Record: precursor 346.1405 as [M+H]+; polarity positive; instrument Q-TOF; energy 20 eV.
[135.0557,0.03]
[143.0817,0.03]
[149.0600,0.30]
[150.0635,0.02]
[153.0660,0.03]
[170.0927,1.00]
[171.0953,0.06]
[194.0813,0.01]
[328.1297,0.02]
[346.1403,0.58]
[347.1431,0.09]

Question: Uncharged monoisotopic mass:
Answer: 345.1325
Question: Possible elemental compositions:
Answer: C17H19N3O5 (+2.2 ppm), C16H22F2NO3P (+7.8 ppm), C14H20F5NO3 (-9.0 ppm); 65 CHNOPSFCl formulas within 10 ppm
Question: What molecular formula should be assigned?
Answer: C17H19N3O5
Question: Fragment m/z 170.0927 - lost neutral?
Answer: C10H8O3
Question: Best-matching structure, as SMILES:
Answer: C1OCC(Oc2cn[nH]c2)C1NC(=O)Cc1ccc2c(c1)OCCO2
Question: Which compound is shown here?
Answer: 2-(2,3-dihydro-1,4-benzodioxin-6-yl)-N-[(3S,4S)-4-(1H-pyrazol-4-yloxy)oxolan-3-yl]acetamide
